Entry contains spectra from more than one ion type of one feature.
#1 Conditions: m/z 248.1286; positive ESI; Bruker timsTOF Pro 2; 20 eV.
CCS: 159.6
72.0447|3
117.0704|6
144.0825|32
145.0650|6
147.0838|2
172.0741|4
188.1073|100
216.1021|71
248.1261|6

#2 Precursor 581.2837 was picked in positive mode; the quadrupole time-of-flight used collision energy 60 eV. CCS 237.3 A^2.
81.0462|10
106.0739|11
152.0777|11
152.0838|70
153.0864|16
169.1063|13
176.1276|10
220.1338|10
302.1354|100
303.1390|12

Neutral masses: 279.1475 from 248.1286 as [M+H-CH3OH]+, 279.1472 from 581.2837 as [2M+Na]+.
- What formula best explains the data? C15H21NO4
- Determine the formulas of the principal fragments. from the [2M+Na]+ precursor, 220.1338 C13H18NO2+
- Translate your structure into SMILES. c1ccc(C2(C)CN(C(=O)C(OC)OC)CCO2)cc1
